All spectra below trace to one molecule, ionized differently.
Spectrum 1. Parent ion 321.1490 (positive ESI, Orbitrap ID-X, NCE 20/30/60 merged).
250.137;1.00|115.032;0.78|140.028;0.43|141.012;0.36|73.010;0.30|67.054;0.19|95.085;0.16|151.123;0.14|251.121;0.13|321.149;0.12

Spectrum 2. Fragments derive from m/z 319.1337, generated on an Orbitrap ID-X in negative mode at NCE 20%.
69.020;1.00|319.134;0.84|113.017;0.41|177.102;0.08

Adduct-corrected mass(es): 320.1417 from 321.1490 as [M+H]+, 320.1410 from 319.1337 as [M-H]-.
- Which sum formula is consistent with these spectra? C14H20N6OS
- Which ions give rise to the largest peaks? from the [M+H]+ precursor, 251.121 C13H19N2OS+, 141.012 C5H5N2OS+, 115.032 C4H7N2S+, 95.085 C7H11+, 67.054 C5H7+
- Deduced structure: Cc1cnc(NC(=O)CC2(Cn3cnnn3)CCCCC2)s1
